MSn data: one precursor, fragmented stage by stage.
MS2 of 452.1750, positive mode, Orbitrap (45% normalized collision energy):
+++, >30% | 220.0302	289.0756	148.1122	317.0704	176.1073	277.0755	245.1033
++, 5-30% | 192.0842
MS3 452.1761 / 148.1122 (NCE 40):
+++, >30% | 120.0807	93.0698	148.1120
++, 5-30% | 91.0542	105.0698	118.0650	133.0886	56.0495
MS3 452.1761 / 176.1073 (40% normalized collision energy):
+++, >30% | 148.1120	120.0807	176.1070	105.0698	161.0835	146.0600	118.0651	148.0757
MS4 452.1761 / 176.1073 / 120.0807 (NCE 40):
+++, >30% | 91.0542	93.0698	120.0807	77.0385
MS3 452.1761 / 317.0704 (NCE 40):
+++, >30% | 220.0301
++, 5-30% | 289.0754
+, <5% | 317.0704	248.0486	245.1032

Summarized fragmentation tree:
C23H26N5O3S+, minus C13H12N4O3S gives C10H14N+
C23H26N5O3S+, minus C12H12N4O2S gives C11H14NO+, minus C3H4O gives C8H10N+
C23H26N5O3S+, minus C9H13N gives C14H13N4O3S+
Question: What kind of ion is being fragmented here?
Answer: [M+H]+
Question: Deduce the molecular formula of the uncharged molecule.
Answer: C23H25N5O3S
Question: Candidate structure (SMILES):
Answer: CCN(C(=O)CSc1nc2cc(OC)c(OC)cc2c2nc(C)nn12)c1cccc(C)c1
